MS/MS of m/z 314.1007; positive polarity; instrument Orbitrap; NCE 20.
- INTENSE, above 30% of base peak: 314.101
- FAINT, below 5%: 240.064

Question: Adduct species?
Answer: [M+H]+
Question: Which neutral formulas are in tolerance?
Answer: C18H16FNOS (-0.8 ppm), C12H16ClN5O3 (-2.4 ppm), C9H19N3O7S (-3.0 ppm), C9H16FN3O8 (+4.1 ppm); 27 CHNOPSFCl formulas within 5 ppm
Question: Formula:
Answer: C12H16ClN5O3
Question: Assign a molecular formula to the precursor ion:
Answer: C12H17ClN5O3+
Question: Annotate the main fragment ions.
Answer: 240.064 C9H11ClN5O+
Question: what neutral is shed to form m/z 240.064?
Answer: C3H6O2
Question: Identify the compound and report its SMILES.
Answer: OCC(O)Cn1cnc(Cl)c2nc(N3CCOCC3)nc1-2
